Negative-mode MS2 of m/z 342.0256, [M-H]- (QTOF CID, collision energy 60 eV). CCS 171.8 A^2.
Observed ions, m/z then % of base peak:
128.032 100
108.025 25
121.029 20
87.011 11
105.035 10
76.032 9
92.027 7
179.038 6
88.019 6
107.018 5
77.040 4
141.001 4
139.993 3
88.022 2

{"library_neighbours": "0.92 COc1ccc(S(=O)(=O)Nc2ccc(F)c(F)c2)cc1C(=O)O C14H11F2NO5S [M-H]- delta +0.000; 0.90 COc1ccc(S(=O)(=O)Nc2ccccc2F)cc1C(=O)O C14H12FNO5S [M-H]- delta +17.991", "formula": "C14H11F2NO5S", "fragments": "128.032 C6H4F2N-; 121.029 C7H5O2-; 108.025 C6H3FN-", "smiles": "COc1ccc(S(=O)(=O)Nc2cc(F)ccc2F)cc1C(=O)O"}
